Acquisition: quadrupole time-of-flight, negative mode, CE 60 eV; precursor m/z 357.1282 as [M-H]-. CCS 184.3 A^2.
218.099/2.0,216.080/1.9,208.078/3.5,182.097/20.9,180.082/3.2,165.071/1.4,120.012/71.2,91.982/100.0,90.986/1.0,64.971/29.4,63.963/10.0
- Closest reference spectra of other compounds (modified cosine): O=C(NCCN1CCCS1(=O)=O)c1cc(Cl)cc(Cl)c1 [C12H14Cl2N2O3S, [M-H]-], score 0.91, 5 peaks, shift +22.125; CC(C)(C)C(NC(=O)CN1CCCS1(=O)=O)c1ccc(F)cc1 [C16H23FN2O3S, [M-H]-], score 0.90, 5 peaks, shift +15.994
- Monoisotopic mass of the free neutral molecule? 358.1351
- Give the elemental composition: C19H22N2O3S
- Resolved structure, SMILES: O=C(CCN1CCCS1(=O)=O)Nc1ccccc1Cc1ccccc1
- Compound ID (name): N-(2-benzylphenyl)-3-(1,1-dioxo-1lambda6,2-thiazolidin-2-yl)propanamide
